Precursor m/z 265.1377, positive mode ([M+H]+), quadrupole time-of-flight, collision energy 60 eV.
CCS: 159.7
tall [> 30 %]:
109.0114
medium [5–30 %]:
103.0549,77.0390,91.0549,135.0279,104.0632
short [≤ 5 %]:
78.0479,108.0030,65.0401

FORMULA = C14H20N2OS
FRAGMENTS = 135.0279 C8H7S+; 109.0114 C6H5S+; 91.0549 C7H7+; 77.0390 C6H5+
GROUPS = amide, tertiary amine, thioether, benzene ring, piperidine
SMILES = NC(=O)C1CCN(CCSc2ccccc2)CC1
